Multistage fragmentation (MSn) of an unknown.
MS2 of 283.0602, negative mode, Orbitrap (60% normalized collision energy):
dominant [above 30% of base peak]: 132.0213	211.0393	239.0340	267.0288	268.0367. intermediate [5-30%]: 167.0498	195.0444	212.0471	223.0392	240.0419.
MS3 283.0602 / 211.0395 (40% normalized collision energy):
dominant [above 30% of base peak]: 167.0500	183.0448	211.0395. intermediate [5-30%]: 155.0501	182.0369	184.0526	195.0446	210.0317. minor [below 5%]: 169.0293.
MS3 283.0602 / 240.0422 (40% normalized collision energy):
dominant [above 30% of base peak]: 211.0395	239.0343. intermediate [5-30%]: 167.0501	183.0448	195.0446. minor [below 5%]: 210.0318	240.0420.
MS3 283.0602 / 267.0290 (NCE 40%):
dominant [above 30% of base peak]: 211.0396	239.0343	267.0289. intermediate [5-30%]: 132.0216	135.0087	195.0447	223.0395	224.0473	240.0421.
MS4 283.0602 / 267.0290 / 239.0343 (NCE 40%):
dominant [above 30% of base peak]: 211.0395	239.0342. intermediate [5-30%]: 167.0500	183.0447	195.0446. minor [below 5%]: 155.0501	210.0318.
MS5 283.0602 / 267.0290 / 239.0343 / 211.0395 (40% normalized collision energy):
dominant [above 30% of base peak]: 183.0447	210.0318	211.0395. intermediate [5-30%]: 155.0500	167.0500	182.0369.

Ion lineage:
C16H11O5-, minus C2H3O gives C14H8O4-
C16H11O5-, minus CH4 gives C15H7O5-, minus CO gives C14H7O4-, minus CO gives C13H7O3-
adduct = [M-H]-
formula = C16H12O5
smiles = COc1ccc(-c2coc3cc(O)cc(O)c3c2=O)cc1
name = biochanin A
